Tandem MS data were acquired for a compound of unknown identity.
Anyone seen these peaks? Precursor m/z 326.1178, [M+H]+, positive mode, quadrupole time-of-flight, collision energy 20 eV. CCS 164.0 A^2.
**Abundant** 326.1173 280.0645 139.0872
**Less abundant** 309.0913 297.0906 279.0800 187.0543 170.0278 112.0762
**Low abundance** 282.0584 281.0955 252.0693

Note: [M+H]+ assumed; M = 326.1178 - 1.0073 = 325.1105 Da.
formula_candidates=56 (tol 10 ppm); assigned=C14H19N3O4S; error=+2.8 ppm; rdbe=7
With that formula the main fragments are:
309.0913 C14H17N2O4S+, loss of ammonia (H3N)
297.0906 C13H17N2O4S+, loss of CH3N
280.0645 C13H14NO4S+, loss of CH6N2
279.0800 C13H15N2O3S+, loss of CH5NO
252.0693 C12H14NO3S+, loss of C2H6N2O
187.0543 C7H11N2O2S+, loss of C7H9NO2
170.0278 C7H8NO2S+, loss of C7H12N2O2
139.0872 C7H11N2O+, loss of C7H9NO3S
112.0762 C6H10NO+, loss of C8H10N2O3S
Fragment-to-structure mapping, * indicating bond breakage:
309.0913 *S(=O)(=O)c1ccccc1CNC(=O)C1(C)CCC(=O)NC1
297.0906 *C(=O)CCC(*)(C)C(=O)NCc1ccccc1S(N)(=O)=O
279.0800 *CCC(C)(C*)C(=O)NCc1ccccc1S(N)(=O)=O
187.0543 *NCc1ccccc1S(N)(=O)=O
Identified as CC1(C(=O)NCc2ccccc2S(N)(=O)=O)CCC(=O)NC1 (molecular formula C14H19N3O4S).
